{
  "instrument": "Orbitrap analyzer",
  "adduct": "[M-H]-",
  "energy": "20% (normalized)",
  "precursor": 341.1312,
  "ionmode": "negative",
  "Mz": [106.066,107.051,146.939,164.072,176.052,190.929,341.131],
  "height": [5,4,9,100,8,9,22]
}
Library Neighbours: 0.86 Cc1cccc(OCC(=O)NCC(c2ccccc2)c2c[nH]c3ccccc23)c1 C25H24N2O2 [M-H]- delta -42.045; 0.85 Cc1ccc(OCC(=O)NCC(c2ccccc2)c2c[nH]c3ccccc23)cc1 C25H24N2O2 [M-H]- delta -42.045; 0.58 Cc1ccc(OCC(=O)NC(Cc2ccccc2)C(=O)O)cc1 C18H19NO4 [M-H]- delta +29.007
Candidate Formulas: C19H19FN2O3 (+1.5 ppm), C16H24Cl2N4 (+2.0 ppm), C15H23F4O2P (+3.8 ppm); 32 CHNOPSFCl formulas within 5 ppm
Formula: C19H19FN2O3
Rdbe: 11
Smiles: Cc1ccccc1OCC(=O)NC1CC(=O)N(c2ccc(F)cc2)C1
